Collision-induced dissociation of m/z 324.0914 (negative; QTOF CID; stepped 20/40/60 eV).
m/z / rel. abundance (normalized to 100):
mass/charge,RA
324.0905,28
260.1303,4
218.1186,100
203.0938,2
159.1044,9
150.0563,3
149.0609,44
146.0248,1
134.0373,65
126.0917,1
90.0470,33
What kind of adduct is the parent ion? [M-H]-
Formulas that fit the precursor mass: C15H19NO5S (+0.9 ppm), C16H20FNOS2 (+5.1 ppm), C11H20F5NS2 (+9.1 ppm); 58 CHNOPSFCl formulas within 10 ppm
Empirical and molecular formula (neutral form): C15H19NO5S
Q: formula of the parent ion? C15H18NO5S-
Determine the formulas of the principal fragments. 134.0373 C8H6O2-; 90.0470 C7H6-
Which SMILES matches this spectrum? COC(=O)c1ccc(S(=O)(=O)CC(=O)NC2CCCC2)cc1
